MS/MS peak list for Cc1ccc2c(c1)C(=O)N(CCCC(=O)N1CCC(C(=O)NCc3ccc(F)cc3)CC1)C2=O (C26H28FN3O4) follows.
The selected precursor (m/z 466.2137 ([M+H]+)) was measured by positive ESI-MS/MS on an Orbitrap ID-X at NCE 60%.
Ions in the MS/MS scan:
84.080 217 C5H10N+
109.045 143 C7H6F+
112.075 529 C6H10NO+
144.044 166 C9H6NO+
162.055 116 C9H8NO2+
174.055 999 C10H8NO2+
186.092 61 C12H12NO+
202.086 235 C12H12NO2+
